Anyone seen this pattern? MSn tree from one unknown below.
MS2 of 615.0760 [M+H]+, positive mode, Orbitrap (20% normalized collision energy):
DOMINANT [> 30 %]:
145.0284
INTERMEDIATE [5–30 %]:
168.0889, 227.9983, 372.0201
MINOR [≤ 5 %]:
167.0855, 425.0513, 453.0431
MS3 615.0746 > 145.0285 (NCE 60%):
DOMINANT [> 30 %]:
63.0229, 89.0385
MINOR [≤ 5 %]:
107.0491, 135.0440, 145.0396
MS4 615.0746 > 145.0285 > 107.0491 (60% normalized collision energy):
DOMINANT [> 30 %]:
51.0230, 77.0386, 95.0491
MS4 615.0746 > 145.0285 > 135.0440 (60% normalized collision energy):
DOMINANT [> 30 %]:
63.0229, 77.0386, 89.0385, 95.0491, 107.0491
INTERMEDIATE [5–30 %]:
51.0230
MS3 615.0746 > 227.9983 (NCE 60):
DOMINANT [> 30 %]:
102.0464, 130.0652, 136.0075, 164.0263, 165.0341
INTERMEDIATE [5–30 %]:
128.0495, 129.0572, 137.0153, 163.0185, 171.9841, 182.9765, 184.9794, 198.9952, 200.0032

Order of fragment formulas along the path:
C29H25Cl2N2O7S+ -(C20H20Cl2N2O5S)-> C9H5O2+
C29H25Cl2N2O7S+ -(C19H17NO6S)-> C10H8Cl2NO+
Q: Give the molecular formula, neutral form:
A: C29H24Cl2N2O7S
Q: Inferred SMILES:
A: CS(=O)(=O)c1cccc(CC(NC(=O)c2c(Cl)cc3c(c2Cl)CCN(C(=O)c2ccc4ccoc4c2)C3)C(=O)O)c1
Q: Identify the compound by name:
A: Lifitegrast
